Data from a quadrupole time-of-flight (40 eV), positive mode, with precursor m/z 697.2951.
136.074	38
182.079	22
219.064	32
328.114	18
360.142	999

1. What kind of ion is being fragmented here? [2M+Na]+
2. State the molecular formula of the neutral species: C17H23NO6
3. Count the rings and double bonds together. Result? 7
4. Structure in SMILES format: COCC1(C(=O)O)CCCN1C(=O)Cc1c(OC)cccc1OC
